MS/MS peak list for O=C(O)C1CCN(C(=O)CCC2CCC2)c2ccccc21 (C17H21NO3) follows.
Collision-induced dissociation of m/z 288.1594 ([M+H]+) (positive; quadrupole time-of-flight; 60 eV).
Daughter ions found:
77.039 [75] = C6H5+
79.055 [26] = C6H7+
91.055 [54] = C7H7+
103.055 [26] = C8H7+
105.071 [108] = C8H9+
115.055 [267] = C9H7+
117.058 [598] = C8H7N+
130.066 [205] = C9H8N+
131.074 [101] = C9H9N+
132.082 [1000] = C9H10N+
CCS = 167.0
